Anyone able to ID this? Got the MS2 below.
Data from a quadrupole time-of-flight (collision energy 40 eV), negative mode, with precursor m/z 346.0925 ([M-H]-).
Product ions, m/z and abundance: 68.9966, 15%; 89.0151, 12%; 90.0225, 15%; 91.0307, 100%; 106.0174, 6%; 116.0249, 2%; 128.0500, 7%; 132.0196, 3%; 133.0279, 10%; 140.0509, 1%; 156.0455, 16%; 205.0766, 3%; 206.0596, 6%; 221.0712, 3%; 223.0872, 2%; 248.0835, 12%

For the [M-H]- case the neutral comes to 346.0925 + 1.0073 = 347.0998 Da.
Elemental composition C16H12F3N5O (+1.1 ppm, RDBE 12), picked from 83 formulas within 10 ppm.
Fragments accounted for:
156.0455 C10H6NO-, loss of C6H5F3N4
132.0196 C6H2N3O-, loss of C10H9F3N2
128.0500 C9H6N-, loss of C7H5F3N4O
68.9966 CF3-, loss of C15H11N5O
Which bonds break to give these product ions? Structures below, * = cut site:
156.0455 *C(=O)NC1(*)CCc2ccccc21
128.0500 *NC1(*)CCc2ccccc21
68.9966 *C(F)(F)F
Pretty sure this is O=C(NC1(C(F)(F)F)CCc2ccccc21)c1ccn2nnnc2c1 - formula checks out as C16H12F3N5O.
